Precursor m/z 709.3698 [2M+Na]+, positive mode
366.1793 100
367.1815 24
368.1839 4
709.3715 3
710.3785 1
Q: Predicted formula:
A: C19H25N3O3
Q: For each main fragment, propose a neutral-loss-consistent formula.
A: 366.1793 C19H25N3NaO3+
Q: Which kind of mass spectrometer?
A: Bruker timsTOF Pro 2
Q: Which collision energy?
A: 20 eV
Q: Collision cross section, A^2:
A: 279.1
